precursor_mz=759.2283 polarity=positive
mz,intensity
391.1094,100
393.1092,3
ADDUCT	[2M+Na]+
FORMULA	C20H20N2O3S
INSTRUMENT	Bruker timsTOF Pro 2
COLLISION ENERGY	40 eV
CCS	261.1
